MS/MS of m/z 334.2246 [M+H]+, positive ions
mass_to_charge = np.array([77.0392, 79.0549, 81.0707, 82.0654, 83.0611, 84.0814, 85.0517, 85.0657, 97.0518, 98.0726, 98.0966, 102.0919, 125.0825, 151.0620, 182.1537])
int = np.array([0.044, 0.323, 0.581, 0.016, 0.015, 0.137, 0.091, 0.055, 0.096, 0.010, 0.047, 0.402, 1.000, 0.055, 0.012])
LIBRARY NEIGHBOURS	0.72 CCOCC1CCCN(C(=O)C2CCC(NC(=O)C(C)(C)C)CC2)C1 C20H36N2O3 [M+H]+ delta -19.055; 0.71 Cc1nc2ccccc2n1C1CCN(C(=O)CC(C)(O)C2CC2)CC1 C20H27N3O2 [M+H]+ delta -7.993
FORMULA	C17H27N5O2
GROUPS	amide
SMILES	CC(C)(C)C(=O)NC1CCC(C(=O)Nc2nncn2C2CC2)CC1
NAME	N-(4-cyclopropyl-4H-1,2,4-triazol-3-yl)-4-(2,2-dimethylpropanamido)cyclohexane-1-carboxamide
INSTRUMENT	Bruker timsTOF Pro 2
COLLISION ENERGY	60 eV
CCS	186.9
